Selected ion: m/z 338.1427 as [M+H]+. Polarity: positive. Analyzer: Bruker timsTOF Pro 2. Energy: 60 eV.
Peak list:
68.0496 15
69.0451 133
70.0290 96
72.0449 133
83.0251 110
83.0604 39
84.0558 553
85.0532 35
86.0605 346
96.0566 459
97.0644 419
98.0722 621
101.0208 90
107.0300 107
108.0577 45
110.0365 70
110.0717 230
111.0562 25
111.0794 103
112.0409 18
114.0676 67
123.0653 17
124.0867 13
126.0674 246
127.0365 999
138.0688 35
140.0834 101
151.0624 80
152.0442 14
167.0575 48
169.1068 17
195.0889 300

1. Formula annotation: C15H17F2N5O2
2. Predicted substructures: urea; benzene ring; morpholine; aryl fluoride
3. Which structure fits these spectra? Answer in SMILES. c1cc(F)cc(CNC(=O)N2CCOC(c3nncn3C)C2)c1F
